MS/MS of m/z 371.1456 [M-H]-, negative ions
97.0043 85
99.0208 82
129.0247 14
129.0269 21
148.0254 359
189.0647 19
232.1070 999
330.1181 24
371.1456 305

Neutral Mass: 372.1522
Formula: C15H19F3N6O2
Smiles: C(F)(F)(F)c1cn2c(n1)CCC(CN(C)C(=O)NCc1nc(C)no1)C2
Instrument: Bruker timsTOF Pro 2
Collision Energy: 20/40/60 eV combined
Ccs: 186.2
